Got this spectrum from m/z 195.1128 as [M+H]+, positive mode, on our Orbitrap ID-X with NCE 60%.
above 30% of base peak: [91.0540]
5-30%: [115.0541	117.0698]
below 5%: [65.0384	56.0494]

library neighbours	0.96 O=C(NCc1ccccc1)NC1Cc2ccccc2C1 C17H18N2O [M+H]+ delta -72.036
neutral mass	194.1055
candidate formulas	C10H14N2O2 (0.0 ppm), C5H15ClN6 (+4.4 ppm)
formula	C10H14N2O2
diagnostic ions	91.0540 = benzyl/tropylium
rdbe	5
name	Solriamfetol
smiles	NC(=O)OCC(N)Cc1ccccc1
